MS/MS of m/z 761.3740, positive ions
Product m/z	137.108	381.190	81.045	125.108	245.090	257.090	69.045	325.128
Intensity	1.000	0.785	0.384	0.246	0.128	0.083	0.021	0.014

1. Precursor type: [2M+H]+
2. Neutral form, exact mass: 380.1824
3. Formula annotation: C19H23F3N4O
4. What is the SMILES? CC(C)(C)n1cc(CNC2CCN(c3ccccc3C(F)(F)F)C2=O)cn1
5. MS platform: Bruker timsTOF Pro 2
6. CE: 20/40/60 eV combined
7. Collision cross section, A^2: 266.3
